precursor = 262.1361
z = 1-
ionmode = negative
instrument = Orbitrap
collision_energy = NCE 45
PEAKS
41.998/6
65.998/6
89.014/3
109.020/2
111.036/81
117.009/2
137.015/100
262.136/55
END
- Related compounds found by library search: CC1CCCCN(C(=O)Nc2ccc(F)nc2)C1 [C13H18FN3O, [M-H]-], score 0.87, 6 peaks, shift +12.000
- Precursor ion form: [M-H]-
- Neutral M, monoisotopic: 263.1434
- Formula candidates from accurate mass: C14H18FN3O (-0.1 ppm), C16H22ClN (-2.7 ppm), C17H17N3 (+4.3 ppm), C11H19F2N3O2 (-4.4 ppm), C9H18F5N3 (+4.9 ppm)
- Proposed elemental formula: C14H18FN3O
- Library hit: N-(6-fluoropyridin-3-yl)-3-azabicyclo[3.3.1]nonane-3-carboxamide
- Identify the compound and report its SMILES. O=C(Nc1ccc(F)nc1)N1CC2CCCC(C2)C1
